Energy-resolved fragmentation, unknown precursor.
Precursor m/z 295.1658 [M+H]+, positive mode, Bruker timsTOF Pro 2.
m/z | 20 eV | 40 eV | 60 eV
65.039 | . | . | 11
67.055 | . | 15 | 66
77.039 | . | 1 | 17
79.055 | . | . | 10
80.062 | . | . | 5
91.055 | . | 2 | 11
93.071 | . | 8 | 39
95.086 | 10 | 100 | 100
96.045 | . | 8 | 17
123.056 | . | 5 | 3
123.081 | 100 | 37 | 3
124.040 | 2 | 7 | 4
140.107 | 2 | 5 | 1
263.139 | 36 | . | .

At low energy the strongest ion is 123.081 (C8H11O+), but at high energy 95.086 (C7H11+) outgrows it.
1. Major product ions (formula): 263.139 C14H19N2O3+; 123.081 C8H11O+; 96.045 C5H6NO+; 95.086 C7H11+; 93.071 C7H9+; 91.055 C7H7+; 77.039 C6H5+; 67.055 C5H7+
2. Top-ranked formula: C15H22N2O4
3. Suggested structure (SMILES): COC(=O)C1CCCCCC1NC(=O)Cc1cc(C)on1
